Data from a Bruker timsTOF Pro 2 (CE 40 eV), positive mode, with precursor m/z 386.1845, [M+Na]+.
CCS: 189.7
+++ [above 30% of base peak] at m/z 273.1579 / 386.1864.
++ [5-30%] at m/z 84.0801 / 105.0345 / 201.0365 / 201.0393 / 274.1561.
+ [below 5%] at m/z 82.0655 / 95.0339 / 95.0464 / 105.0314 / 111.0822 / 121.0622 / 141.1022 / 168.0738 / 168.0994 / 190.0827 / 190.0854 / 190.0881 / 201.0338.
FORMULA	C19H26FN3O3
SMILES	O=C(CC1CCCC1)NCC(=O)N1CCCC(Oc2ncccc2F)C1
